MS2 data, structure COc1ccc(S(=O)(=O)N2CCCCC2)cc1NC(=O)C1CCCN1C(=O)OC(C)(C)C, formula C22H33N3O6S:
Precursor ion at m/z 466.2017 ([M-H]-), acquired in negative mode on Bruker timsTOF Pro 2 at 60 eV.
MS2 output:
{117.0228;41,133.0175;90,148.0437;28,180.9841;30,186.0802;65,265.0660;46,281.0619;100,364.0990;28}
